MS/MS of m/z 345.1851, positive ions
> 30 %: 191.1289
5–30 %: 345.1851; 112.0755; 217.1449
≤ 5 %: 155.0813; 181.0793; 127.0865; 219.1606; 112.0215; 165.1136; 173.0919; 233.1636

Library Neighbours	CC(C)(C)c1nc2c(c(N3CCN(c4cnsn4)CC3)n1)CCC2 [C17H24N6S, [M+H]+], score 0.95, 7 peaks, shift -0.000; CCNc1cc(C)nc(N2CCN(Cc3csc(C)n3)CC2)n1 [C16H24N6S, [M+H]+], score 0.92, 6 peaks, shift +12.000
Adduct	[M+H]+
Formula	C17H24N6S
Precursor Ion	C17H25N6S+
Smiles	Cc1nc(CN2CCN(c3nccc(N4CCCC4)n3)CC2)cs1
Instrument	Orbitrap ID-X
Collision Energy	NCE 30%
